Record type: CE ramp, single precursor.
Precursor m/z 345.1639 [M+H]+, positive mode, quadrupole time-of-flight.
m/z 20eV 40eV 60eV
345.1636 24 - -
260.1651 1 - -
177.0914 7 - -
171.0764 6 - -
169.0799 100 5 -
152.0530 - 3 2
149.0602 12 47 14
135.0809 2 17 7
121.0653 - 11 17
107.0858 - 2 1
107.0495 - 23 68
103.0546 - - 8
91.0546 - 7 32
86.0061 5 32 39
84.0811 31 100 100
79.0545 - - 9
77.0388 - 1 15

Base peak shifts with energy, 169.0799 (C8H13N2S+) first, then 84.0811 (C5H10N+) at the top of the ramp.
Which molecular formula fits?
C19H24N2O2S
Which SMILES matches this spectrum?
CCOc1ccccc1CCC(=O)N1CCCCC1c1nccs1
Name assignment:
3-(2-ethoxyphenyl)-1-[2-(1,3-thiazol-2-yl)piperidin-1-yl]propan-1-one
